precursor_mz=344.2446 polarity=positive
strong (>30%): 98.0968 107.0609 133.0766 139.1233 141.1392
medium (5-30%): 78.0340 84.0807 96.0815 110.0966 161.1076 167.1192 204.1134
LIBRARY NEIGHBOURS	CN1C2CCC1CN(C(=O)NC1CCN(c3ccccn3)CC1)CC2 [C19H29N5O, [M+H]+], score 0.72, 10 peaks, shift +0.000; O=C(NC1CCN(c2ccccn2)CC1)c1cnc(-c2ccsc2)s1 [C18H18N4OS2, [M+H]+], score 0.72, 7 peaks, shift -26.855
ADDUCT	[M+H]+
FORMULA	C19H29N5O
FRAGMENTS	141.1392 C8H17N2+, 139.1233 C8H15N2+, 133.0766 C8H9N2+, 107.0609 C6H7N2+, 98.0968 C6H12N+
SMILES	C1CN(c2ccccn2)CCC1NC(=O)N1CCN2CCCCC2C1
INSTRUMENT	Bruker timsTOF Pro 2
COLLISION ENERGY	60 eV
CCS	188.4
